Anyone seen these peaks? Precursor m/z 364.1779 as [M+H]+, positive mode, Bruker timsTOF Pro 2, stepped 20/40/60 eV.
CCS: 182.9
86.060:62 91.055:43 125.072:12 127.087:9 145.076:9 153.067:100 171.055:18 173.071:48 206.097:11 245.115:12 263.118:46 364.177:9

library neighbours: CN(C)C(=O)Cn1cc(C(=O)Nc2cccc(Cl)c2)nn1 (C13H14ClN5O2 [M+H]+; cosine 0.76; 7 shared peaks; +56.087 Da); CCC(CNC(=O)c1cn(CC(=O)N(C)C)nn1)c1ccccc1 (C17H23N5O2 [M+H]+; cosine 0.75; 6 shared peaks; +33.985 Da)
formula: C20H21N5O2
precursor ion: C20H22N5O2+
fragments: 91.055 C7H7+; 86.060 C4H8NO+
diagnostic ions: 91.055 = benzyl/tropylium
smiles: CN(C)C(=O)Cn1cc(C(=O)Nc2ccccc2Cc2ccccc2)nn1
